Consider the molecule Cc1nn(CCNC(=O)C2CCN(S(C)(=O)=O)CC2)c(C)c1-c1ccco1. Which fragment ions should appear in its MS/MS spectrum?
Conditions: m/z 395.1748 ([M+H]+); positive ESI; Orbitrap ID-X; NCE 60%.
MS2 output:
233.0955 999
109.0758 634
112.0755 522
189.0690 472
110.0836 289
83.0727 266
163.0864 264
84.0805 221
162.0581 221
154.1098 215
153.1020 187
111.0914 167
